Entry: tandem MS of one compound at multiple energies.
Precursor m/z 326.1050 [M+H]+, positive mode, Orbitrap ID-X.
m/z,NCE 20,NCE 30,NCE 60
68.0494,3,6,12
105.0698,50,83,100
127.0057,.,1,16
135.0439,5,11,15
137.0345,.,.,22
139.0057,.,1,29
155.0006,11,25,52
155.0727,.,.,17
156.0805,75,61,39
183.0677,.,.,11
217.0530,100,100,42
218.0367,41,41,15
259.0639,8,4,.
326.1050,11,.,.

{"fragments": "156.0805 C11H10N+, 155.0727 C11H9N+, 155.0006 C6H4ClN2O+, 139.0057 C6H4ClN2+, 127.0057 C5H4ClN2+, 105.0698 C8H9+, 68.0494 C4H6N+", "formula": "C18H16ClN3O", "smiles": "O=C(CC(c1ccccc1)n1cccc1)Nc1ccc(Cl)nc1", "name": "EiM08-39230"}
